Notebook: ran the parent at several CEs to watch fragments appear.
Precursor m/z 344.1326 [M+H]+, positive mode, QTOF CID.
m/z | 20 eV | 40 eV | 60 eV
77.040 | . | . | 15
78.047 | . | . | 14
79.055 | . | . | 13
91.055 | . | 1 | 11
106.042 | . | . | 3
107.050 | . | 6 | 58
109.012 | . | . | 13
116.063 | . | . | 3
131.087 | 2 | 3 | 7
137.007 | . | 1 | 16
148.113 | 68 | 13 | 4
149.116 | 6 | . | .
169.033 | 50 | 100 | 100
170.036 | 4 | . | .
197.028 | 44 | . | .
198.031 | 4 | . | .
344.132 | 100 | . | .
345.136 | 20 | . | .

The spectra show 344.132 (C19H22NO3S+) as the strongest signal at low energy, with 169.033 (C8H9O2S+) taking its place at high energy.
Fragments	197.028 C9H9O3S+, 169.033 C8H9O2S+, 148.113 C10H14N+, 137.007 C7H5OS+, 109.012 C6H5S+, 91.055 C7H7+, 79.055 C6H7+, 78.047 C6H6+
Formula	C19H21NO3S
Smiles	c1(CC(=O)N2Cc3ccccc3CC2C)ccccc1S(C)(=O)=O
